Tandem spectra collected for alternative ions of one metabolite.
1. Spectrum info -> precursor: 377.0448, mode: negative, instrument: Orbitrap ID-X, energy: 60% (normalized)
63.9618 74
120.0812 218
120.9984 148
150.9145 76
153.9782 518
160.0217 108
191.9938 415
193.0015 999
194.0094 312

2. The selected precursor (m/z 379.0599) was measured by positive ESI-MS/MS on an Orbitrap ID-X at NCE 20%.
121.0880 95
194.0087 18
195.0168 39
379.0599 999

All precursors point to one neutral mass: 378.0521 from 377.0448 as [M-H]-, 378.0526 from 379.0599 as [M+H]+.
Determine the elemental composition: C17H18N2O2S3. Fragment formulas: from the [M+H]+ precursor, 195.0168 C9H9NS2+; 121.0880 C8H11N+. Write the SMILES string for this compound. CCc1ccccc1NS(=O)(=O)c1cc(-c2nc(C)cs2)sc1C. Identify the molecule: N-(2-ethylphenyl)-2-methyl-5-(4-methyl-1,3-thiazol-2-yl)thiophene-3-sulfonamide.
